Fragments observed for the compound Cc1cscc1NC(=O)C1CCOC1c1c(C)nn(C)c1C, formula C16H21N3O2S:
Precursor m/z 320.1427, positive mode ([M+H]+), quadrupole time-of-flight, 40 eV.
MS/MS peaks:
s [above 30% of base peak] | 111.092 [C6H11N2+] / 112.022 [C5H6NS+] / 114.038 [C5H8NS+] / 140.017 [C6H6NOS+] / 174.038 [C10H8NS+] / 181.134 [C10H17N2O+]
m [5-30%] | 163.124 [C10H15N2+] / 192.048 [C10H10NOS+]
